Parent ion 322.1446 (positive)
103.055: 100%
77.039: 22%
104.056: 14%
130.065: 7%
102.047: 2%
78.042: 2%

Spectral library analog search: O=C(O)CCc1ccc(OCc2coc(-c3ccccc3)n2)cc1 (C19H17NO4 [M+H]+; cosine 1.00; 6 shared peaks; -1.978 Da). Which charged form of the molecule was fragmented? [M+H]+. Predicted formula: C20H19NO3. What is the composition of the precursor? C20H20NO3+. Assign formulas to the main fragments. 130.065 C9H8N+; 103.055 C8H7+; 77.039 C6H5+. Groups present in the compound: benzene ring. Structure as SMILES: c1ccc(-c2nc(COc3ccc(C4CCOC4)cc3)co2)cc1. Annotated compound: 4-{[4-(oxolan-3-yl)phenoxy]methyl}-2-phenyl-1,3-oxazole. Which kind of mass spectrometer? Bruker timsTOF Pro 2. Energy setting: 60 eV. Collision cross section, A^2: 176.8.
